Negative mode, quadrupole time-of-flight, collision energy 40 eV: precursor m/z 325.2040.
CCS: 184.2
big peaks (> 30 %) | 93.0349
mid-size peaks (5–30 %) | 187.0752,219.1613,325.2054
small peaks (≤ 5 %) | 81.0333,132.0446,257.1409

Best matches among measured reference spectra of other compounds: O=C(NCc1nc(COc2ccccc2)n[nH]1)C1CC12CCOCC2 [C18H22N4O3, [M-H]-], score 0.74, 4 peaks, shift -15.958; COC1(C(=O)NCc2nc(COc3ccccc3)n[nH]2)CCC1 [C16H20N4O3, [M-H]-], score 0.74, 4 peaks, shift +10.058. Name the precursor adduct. [M-H]-. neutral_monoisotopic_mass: 326.2107. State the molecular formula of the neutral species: C19H26N4O. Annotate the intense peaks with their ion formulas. 219.1613 C12H19N4-, 187.0752 C10H9N3O-, 93.0349 C6H5O-. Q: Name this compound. rac-(1R,5S)-7,7-dimethyl-N-{[3-(phenoxymethyl)-1H-1,2,4-triazol-5-yl]methyl}bicyclo[3.2.0]heptan-6-amine. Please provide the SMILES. C(Oc1ccccc1)c1n[nH]c(CNC2C3CCCC3C2(C)C)n1.
